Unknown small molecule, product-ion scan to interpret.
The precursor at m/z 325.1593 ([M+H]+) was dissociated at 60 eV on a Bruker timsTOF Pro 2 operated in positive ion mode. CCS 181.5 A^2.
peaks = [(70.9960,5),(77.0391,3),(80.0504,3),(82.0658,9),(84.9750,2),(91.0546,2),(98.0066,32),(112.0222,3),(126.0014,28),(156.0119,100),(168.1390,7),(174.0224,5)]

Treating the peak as [M+H]+ leaves a neutral of 325.1593 - 1.0073 = 324.1520 Da.
Candidates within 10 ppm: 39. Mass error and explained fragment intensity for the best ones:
C14H18F2N6O +3.1 ppm, 62%
C16H24N2O3S +3.9 ppm, 100%
C11H25ClN6OS +6.5 ppm, 83%
C10H25N6O2PS +7.1 ppm, 98%
C9H21FN8O2S +8.6 ppm, 94%
Rather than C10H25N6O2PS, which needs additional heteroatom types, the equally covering C16H24N2O3S is selected (+3.9 ppm, RDBE 6).
Fragment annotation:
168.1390 C10H18NO+, loss of C6H7NO2S
156.0119 C6H6NO2S+, loss of C10H19NO
126.0014 C5H4NOS+, loss of C11H21NO2
98.0066 C4H4NS+, loss of C12H21NO3
82.0658 C5H8N+, loss of C11H17NO3S
Fragment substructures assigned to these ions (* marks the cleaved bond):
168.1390 *N1CCC(C2CCCOC2)CC1
156.0119 *C(=O)c1csc(COC)n1
126.0014 *c1csc(COC)n1
98.0066 *Cc1nc(*)cs1
The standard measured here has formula C16H24N2O3S and structure COCc1nc(C(=O)N2CCC(C3CCCOC3)CC2)cs1.
